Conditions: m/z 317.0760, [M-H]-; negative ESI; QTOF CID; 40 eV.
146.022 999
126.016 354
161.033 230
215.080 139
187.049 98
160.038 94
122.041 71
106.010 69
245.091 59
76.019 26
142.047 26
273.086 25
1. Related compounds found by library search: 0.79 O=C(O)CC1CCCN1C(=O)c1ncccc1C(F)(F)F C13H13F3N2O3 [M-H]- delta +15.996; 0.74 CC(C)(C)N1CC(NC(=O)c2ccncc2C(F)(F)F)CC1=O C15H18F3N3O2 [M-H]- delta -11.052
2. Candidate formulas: C13H13F3N2O4 (+1.7 ppm), C9H12F2N8OS (+3.1 ppm), C11H11ClN10 (-7.5 ppm); 73 CHNOPSFCl formulas within 10 ppm
3. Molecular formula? C13H13F3N2O4
4. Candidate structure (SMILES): C1CC(NC(=O)c2ccc(C(F)(F)F)cn2)(C(=O)O)CCO1
5. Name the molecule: 4-[5-(trifluoromethyl)pyridine-2-amido]oxane-4-carboxylic acid
